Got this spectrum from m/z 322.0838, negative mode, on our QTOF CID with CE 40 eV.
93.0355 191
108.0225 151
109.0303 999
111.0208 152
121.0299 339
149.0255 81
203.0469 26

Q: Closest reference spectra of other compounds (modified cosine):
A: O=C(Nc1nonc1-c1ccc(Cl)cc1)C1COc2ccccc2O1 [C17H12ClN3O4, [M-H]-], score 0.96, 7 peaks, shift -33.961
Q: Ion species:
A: [M-H]-
Q: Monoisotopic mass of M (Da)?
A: 323.0906
Q: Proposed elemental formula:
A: C17H13N3O4
Q: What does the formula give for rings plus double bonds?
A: 13
Q: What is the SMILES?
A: O=C(Nc1nonc1-c1ccccc1)C1COc2ccccc2O1
Q: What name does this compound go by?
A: N-(4-phenyl-1,2,5-oxadiazol-3-yl)-2,3-dihydro-1,4-benzodioxine-2-carboxamide
